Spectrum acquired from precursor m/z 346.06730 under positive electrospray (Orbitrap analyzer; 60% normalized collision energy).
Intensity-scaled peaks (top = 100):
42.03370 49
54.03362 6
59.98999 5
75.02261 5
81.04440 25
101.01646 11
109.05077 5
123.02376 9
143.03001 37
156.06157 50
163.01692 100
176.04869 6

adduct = [M+H]+
formula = C13H13F2N3O4S
precursor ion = C13H14F2N3O4S+
fragments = 176.04869 C5H10N3O2S+; 156.06157 C8H8F2N+; 143.03001 C7H5F2O+; 123.02376 C7H4FO+; 101.01646 C3H5N2S+; 81.04440 C4H5N2+; 75.02261 C6H3+; 42.03370 C2H4N+
smiles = CN(C(C(=O)O)c1c(F)cccc1F)S(=O)(=O)c1cn(C)cn1
